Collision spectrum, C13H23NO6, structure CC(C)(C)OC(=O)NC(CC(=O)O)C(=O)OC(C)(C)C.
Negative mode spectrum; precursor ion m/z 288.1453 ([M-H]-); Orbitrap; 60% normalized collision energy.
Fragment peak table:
major, > 30 % at m/z 41.9980.
moderate, 5–30 % at m/z 68.0136 84.0086 139.9984.
minor, ≤ 5 % at m/z 40.0188 73.0653 96.0085 96.9926.
